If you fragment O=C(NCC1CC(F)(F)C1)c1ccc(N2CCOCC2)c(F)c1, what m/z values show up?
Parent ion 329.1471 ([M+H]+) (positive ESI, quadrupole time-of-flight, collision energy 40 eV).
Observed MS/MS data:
ABUNDANT: 208.077 [C11H11FNO2+]. LESS ABUNDANT: 85.045 [C5H6F+], 138.071 [C8H9FN+], 164.051 [C9H7FNO+], 166.054 [C8H7FN2O+], 180.082 [C10H11FNO+], 224.095 [C14H12N2O+], 285.121 [C14H16F3N2O+]. LOW ABUNDANCE: 109.045 [C7H6F+], 150.035 [C8H5FNO+], 182.097 [C10H13FNO+], 221.110, 223.088 [C11H12FN2O2+], 309.140 [C16H19F2N2O2+], 329.146 [C16H20F3N2O2+].
CCS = 179.1
